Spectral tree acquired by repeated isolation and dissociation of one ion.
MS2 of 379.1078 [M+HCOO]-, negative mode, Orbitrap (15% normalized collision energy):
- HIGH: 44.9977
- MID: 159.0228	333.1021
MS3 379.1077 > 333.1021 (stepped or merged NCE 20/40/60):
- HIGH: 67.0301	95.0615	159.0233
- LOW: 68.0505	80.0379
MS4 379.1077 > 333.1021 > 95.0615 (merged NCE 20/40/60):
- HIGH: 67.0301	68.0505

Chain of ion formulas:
C16H19N4O5S- -(CH2O2)-> C15H17N4O3S- -(C10H10N2O3S)-> C5H7N2-
- Molecular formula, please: C15H18N4O3S
- SMILES: CCn1cc(S(=O)(=O)N2CCCc3c(C(N)=O)cccc32)cn1
